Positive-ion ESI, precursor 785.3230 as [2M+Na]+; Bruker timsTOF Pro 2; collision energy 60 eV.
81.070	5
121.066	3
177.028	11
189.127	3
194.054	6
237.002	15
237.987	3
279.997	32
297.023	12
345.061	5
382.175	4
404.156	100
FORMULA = C19H22F3N3O2
PRECURSOR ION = C38H44F6N6NaO4+
SMILES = O(C)c1cccc(C2(CNC(=O)c3cnn(CC(F)(F)F)c3)CCCC2)c1
NAME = N-{[1-(3-methoxyphenyl)cyclopentyl]methyl}-1-(2,2,2-trifluoroethyl)-1H-pyrazole-4-carboxamide
